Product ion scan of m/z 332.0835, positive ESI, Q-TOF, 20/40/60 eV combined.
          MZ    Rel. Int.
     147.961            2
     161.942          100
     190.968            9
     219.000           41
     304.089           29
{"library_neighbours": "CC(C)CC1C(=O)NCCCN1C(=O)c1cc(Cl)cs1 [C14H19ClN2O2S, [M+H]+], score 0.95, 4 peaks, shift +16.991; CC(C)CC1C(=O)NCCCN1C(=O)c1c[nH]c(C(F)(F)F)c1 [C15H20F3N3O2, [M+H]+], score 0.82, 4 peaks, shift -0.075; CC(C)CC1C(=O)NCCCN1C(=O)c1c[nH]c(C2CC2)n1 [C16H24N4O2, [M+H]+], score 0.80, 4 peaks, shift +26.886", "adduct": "[M+H]+", "neutral_mass": "331.0757", "formula": "C13H18ClN3O3S", "fragments": "304.089 C12H19ClN3O2S+; 219.000 C7H8ClN2O2S+; 190.968 C5H4ClN2O2S+; 161.942 C4HClNO2S+", "smiles": "CC(C)CC1C(=O)NCCCN1C(=O)c1snc(O)c1Cl"}
